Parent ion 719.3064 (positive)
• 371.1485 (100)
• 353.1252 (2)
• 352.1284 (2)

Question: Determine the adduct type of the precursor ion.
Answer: [2M+Na]+
Question: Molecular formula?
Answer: C20H20N4O2
Question: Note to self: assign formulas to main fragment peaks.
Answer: 371.1485 C20H20N4NaO2+
Question: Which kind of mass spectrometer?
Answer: Bruker timsTOF Pro 2
Question: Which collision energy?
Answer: 40 eV
Question: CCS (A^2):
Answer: 257.8
